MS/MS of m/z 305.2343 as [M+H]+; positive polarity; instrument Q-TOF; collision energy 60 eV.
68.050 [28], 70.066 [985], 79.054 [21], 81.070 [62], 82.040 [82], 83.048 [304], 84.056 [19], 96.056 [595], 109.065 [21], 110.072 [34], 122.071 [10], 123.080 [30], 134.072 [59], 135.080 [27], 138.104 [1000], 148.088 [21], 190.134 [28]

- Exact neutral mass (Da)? 304.2263
- Possible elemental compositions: C14H29FN4O2 (-1.4 ppm), C17H28N4O (+2.3 ppm), C16H33ClN2O (-3.7 ppm), C10H25FN10 (+7.4 ppm); 8 CHNOPSFCl formulas within 10 ppm
- Which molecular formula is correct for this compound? C17H28N4O
- Can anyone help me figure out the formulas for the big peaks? 138.104 C7H12N3+; 96.056 C4H6N3+; 83.048 C5H7O+; 82.040 C3H4N3+; 70.066 C4H8N+
- Which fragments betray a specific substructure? 70.066 = pyrrolinium (proline/pyrrolidine immonium)
- Structure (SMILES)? CC(C)CCC(=O)N1CCCC1c1nnc2n1CCCCC2
